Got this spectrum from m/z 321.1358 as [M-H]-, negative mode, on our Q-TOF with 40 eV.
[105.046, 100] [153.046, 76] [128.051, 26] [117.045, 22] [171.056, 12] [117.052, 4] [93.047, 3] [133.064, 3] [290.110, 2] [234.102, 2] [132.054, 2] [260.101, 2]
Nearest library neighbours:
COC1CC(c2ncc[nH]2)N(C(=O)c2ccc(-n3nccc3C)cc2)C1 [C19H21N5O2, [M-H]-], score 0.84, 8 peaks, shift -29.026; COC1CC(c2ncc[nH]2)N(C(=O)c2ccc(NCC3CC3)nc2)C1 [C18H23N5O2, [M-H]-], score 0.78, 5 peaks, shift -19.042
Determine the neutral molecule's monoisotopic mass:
322.1430
Composition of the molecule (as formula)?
C18H18N4O2
Peak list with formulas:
171.056 C10H7N2O-; 153.046 C10H5N2-; 128.051 C9H6N-; 117.045 C7H5N2-; 105.046 C6H5N2-
Q: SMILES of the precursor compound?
COC1CC(c2ncc[nH]2)N(C(=O)c2ccc3ncccc3c2)C1
